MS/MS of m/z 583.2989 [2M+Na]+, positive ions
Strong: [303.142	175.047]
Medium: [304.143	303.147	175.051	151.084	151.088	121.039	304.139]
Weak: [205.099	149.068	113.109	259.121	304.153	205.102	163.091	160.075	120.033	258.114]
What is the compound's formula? C13H20N4O3
Annotation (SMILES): Cc1cc(NC(=O)CCN2CCCCC2C(N)=O)no1
Instrument: Bruker timsTOF Pro 2
Energy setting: 60 eV
CCS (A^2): 250.2
